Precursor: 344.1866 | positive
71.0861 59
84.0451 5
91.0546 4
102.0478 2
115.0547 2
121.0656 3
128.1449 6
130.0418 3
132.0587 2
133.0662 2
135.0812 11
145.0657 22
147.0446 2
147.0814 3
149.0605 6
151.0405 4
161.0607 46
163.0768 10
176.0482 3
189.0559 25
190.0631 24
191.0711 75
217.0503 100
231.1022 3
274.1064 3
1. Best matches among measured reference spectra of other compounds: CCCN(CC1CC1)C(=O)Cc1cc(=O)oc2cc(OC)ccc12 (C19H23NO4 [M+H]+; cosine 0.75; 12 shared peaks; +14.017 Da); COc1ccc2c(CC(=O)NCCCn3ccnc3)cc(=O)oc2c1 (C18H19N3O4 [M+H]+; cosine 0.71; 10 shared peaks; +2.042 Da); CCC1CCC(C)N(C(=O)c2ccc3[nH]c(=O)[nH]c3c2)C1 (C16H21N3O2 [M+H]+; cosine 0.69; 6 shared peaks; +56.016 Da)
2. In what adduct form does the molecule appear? [M+H]+
3. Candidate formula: C20H25NO4
4. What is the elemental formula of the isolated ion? C20H26NO4+
5. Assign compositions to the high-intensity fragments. 217.0503 C12H9O4+, 191.0711 C11H11O3+, 71.0861 C5H11+
6. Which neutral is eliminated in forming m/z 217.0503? C8H17N
7. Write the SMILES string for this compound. c12ccc(OC)cc1oc(=O)cc2CC(=O)N(C1CC1)C(C)C(C)C
8. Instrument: Bruker timsTOF Pro 2
9. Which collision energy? 40 eV
10. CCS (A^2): 186.1
